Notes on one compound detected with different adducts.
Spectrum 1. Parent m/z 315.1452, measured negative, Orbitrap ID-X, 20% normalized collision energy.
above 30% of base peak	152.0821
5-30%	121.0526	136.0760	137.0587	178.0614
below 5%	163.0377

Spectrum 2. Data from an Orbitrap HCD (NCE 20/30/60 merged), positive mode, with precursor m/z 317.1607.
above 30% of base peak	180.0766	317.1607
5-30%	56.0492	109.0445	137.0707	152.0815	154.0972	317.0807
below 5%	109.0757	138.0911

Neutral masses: 316.1525 from 315.1452 as [M-H]-; 316.1534 from 317.1607 as [M+H]+.
1. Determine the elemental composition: C16H20N4O3
2. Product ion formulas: from the [M-H]- precursor, 178.0614 C8H8N3O2-; 152.0821 C7H10N3O-; 137.0587 C6H7N3O-; 136.0760 C8H10NO-
3. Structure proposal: COc1ccc(NC(=O)Nc2c(C)nc(OC)nc2C)c(C)c1
4. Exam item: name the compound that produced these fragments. 1-(4-methoxy-2-methylphenyl)-3-(2-methoxy-4,6-dimethylpyrimidin-5-yl)urea
